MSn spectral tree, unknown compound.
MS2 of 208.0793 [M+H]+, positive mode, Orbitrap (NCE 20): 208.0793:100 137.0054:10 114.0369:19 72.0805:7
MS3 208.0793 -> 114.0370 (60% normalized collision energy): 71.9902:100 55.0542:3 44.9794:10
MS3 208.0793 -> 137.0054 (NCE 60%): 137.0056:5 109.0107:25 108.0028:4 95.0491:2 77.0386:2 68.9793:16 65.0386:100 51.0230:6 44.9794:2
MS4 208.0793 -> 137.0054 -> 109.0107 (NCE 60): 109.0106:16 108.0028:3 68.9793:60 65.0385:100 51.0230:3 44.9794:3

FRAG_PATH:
C11H14NOS+ -(C6H6O)-> C5H8NS+
C11H14NOS+ -(C4H9N)-> C7H5OS+ -(CO)-> C6H5S+
{"formula": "C11H13NOS", "name": "K-Ras-IN-1", "smiles": "c1(O)ccccc1C(=S)N1CCCC1"}
